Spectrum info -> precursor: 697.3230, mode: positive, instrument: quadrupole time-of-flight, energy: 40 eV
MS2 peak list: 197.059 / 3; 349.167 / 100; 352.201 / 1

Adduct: [2M+H]+
Formula: C20H20N4O2
Smiles: c1ccccc1Oc1ccc(C(=O)N2CCn3c(CC)nnc3C2)cc1
Name: 3-ethyl-7-(4-phenoxybenzoyl)-5H,6H,7H,8H-[1,2,4]triazolo[4,3-a]pyrazine
